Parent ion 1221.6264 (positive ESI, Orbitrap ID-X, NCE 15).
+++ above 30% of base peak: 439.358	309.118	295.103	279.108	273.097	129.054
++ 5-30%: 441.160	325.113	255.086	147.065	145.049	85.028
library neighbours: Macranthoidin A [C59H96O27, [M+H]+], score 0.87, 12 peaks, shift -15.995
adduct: [M+H]+
formula: C59H96O26
precursor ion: C59H97O26+
np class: Terpenoids / Triterpenoids / Oleanane triterpenoids
smiles: CC1OC(OC2C(CO)OC(OCC3OC(OC(=O)C45CCC(C)(C)CC4C4=CCC6C7(C)CCC(OC8OCC(O)C(O)C8OC8OC(CO)C(O)C(O)C8O)C(C)(C)C7CCC6(C)C4(C)CC5)C(O)C(O)C3O)C(O)C2O)C(O)C(O)C1O
name: Ciwujianoside A1
